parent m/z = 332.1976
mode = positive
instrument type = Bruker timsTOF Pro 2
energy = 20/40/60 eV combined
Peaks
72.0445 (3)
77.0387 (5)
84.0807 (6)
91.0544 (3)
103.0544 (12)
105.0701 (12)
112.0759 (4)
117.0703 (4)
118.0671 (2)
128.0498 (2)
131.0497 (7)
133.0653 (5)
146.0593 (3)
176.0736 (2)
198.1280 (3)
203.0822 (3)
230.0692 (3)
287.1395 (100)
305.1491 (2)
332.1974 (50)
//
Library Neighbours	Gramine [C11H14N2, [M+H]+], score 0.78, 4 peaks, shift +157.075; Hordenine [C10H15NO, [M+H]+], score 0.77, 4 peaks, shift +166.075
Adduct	[M+H]+
Formula	C18H25N3O3
Fragments	287.1395 C16H19N2O3+, 131.0497 C9H7O+, 105.0701 C8H9+, 103.0544 C8H7+, 84.0807 C5H10N+
Neutral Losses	C2H7N (dimethylamine or ethylamine) to 287.1395
Diagnostic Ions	77.0387 = phenyl
Name	3-{2-[(4S)-4-tert-butyl-2,5-dioxoimidazolidin-1-yl]ethyl}-N,N-dimethylbenzamide
Smiles	CC(C)(C)C1NC(=O)N(CCc2cccc(C(=O)N(C)C)c2)C1=O
